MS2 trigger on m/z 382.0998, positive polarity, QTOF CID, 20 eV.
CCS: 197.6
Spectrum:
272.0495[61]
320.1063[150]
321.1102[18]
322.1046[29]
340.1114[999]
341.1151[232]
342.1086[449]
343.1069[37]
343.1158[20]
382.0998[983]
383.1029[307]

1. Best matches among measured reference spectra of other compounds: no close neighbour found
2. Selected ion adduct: [M+Na]+
3. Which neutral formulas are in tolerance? C17H20ClF2NO3 (+1.7 ppm), C13H13F4N7O (-3.3 ppm), C20H19ClFNO2 (+4.9 ppm), C12H20ClF6NO2 (+5.3 ppm), C15H22FN3O2S2 (-8.8 ppm); 90 CHNOPSFCl formulas within 10 ppm
4. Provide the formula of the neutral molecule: C17H20ClF2NO3
5. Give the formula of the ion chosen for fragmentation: C17H20ClF2NNaO3+
6. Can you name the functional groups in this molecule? amide, benzene ring, aryl chloride
7. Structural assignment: O=C(c1cc(Cl)c2c(c1)OCCCO2)N(CC(F)F)CC1CCC1
